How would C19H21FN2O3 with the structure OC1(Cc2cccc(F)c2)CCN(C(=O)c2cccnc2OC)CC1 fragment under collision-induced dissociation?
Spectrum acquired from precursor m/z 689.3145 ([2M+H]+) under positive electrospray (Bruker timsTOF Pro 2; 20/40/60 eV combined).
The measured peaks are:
major (>30%)	136.0399, 327.1498 [C19H20FN2O2+], 345.1612 [C19H22FN2O3+]
moderate (5-30%)	165.0675
Collision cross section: 262.3
